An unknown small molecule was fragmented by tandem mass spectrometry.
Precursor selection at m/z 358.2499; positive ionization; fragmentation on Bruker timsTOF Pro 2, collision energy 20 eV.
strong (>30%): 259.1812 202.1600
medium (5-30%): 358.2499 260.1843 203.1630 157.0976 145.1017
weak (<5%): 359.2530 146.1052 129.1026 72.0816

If [M+H]+ is correct, the neutral compound is 358.2499 - 1.0073 = 357.2426 Da.
Candidate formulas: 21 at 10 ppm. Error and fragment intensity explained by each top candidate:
C12H33FN7O2P +2.5 ppm, 81%
C21H31N3O2 +2.8 ppm, 93%
C11H29F2N9O2 +3.9 ppm, 81%
C14H28FN9O +7.1 ppm, 81%
C26H31N -8.5 ppm, 53%
Scoring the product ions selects C21H31N3O2 (mass error +2.8 ppm, RDBE 8).
Key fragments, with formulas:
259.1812 C16H23N2O+, loss of C5H9NO
202.1600 C14H20N+, loss of C7H12N2O2
157.0976 C7H13N2O2+, loss of C14H19N
145.1017 C11H13+, loss of C10H19N3O2
129.1026 C6H13N2O+, loss of C15H19NO
72.0816 C4H10N+, loss of C17H22N2O2; valine immonium
Our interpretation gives (2S)-2-amino-N-({cyclopropyl[3-(2-methylphenyl)cyclobutyl]carbamoyl}methyl)-3-methylbutanamide (C21H31N3O2): Cc1ccccc1C1CC(N(C(=O)CNC(=O)C(N)C(C)C)C2CC2)C1
